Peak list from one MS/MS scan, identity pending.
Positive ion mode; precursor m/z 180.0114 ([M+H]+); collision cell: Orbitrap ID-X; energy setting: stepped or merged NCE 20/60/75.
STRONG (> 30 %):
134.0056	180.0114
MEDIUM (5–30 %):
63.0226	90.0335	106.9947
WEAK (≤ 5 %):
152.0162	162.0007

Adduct [M+H]+ -> M = 180.0114 - 1.0073 = 179.0041 Da
Nothing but C8H5NO2S fits inside 5 ppm (+0.1 ppm off, RDBE 7).
Product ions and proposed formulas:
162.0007 C8H4NOS+, loss of water (H2O)
152.0162 C7H6NOS+, loss of carbon monoxide (CO)
134.0056 C7H4NS+, loss of formic acid (or H2O + CO) (CH2O2)
Explained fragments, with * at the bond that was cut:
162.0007 *C(=O)c1csc2cccnc12
134.0056 *c1csc2cccnc12
The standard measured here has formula C8H5NO2S and structure O=C(O)c1csc2cccnc12.
